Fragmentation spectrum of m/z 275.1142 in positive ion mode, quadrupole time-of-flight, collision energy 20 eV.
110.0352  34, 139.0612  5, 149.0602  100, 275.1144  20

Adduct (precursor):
[M+H]+
Formula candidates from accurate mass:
C13H14N4O3 (+1.2 ppm), C11H16F2N4S (+2.0 ppm), C6H19FN6OS2 (+8.6 ppm); 26 CHNOPSFCl formulas within 10 ppm
Molecular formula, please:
C13H14N4O3
Contained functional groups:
urea, benzene ring, pyrazole
SMILES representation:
c12cc(CNC(=O)Nc3cn[nH]c3)ccc1OCCO2
